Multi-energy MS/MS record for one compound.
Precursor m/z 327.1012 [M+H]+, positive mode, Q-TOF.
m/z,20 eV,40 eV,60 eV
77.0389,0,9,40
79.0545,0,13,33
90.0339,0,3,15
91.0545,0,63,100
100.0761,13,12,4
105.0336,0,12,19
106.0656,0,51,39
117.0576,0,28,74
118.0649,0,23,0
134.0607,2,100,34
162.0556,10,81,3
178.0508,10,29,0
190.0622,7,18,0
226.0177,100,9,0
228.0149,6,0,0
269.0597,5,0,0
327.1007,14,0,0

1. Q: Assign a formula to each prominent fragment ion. 226.0177 C9H8NO4S+; 162.0556 C9H8NO2+; 134.0607 C8H8NO+; 118.0649 C8H8N+; 117.0576 C8H7N+; 106.0656 C7H8N+; 100.0761 C5H10NO+; 90.0339 C6H4N+
2. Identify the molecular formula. C14H18N2O5S
3. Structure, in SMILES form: CC1COCCN1S(=O)(=O)c1ccc(N2CCOC2=O)cc1
